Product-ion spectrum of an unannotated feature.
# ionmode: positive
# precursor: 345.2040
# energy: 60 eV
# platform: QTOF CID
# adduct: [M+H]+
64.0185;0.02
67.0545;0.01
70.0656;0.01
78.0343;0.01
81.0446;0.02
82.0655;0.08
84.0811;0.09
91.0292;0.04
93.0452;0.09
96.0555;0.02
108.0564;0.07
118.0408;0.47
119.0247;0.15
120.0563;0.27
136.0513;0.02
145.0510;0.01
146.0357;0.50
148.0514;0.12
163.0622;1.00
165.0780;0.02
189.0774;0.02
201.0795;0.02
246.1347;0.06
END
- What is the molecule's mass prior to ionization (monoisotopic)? 344.1961
- Deduce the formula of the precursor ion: C17H25N6O2+
- Annotate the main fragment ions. 163.0622 C7H7N4O+, 148.0514 C7H6N3O+, 146.0357 C7H4N3O+, 120.0563 C6H6N3+, 118.0408 C6H4N3+
- Identify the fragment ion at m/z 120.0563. C6H6N3+
- m/z 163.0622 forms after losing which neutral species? C10H18N2O
- Are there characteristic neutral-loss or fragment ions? 84.0811 = tetrahydropyridinium (piperidine type)
- What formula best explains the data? C17H24N6O2
- How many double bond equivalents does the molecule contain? 9
- Functional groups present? amide; urea; pyridine; piperidine
- 2D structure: CC(C)(C)NC(=O)N1CCC(NC(=O)c2ccc3nncn3c2)CC1
